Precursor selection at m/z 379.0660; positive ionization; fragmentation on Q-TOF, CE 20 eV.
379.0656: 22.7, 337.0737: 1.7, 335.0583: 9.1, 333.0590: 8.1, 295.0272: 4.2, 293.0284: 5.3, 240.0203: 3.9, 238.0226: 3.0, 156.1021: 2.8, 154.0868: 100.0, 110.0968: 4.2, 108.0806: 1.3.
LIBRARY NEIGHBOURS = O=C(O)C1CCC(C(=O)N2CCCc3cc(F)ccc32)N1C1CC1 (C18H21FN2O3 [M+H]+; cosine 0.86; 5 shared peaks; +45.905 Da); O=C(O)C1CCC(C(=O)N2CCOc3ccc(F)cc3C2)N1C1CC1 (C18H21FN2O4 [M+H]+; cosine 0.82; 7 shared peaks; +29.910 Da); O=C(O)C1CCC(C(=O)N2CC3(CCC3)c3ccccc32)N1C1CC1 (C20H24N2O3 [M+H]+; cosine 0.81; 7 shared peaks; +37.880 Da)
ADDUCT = [M+H]+
FORMULA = C17H19BrN2O3
SMILES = c12cc(Br)ccc1CCN2C(=O)C1CCC(C(=O)O)N1C1CC1
